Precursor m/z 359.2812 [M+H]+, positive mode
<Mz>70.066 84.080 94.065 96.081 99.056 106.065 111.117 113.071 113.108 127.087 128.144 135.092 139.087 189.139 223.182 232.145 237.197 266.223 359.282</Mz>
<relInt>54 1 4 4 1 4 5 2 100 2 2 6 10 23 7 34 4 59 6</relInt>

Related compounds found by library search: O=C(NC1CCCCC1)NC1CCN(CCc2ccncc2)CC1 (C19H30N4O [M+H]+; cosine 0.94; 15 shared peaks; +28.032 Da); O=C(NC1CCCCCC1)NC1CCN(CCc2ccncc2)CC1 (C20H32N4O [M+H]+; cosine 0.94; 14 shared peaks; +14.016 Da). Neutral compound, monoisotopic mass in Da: 358.2733. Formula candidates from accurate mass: C18H35FN4O2 (-1.3 ppm), C21H34N4O (+1.8 ppm), C20H39ClN2O (-3.3 ppm), C18H38N4OS (-7.6 ppm), C21H39FOS (+9.4 ppm); 11 CHNOPSFCl formulas within 10 ppm. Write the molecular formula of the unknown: C21H34N4O. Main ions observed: 266.223 C15H28N3O+; 113.108 C6H13N2+; 70.066 C4H8N+. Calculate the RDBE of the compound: 7. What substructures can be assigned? tertiary amine; urea; pyridine; piperidine. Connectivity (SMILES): CC1CCCC(C)C1NC(=O)NC1CCN(CCc2ccncc2)CC1. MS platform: Bruker timsTOF Pro 2. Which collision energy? 40 eV. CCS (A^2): 186.7.
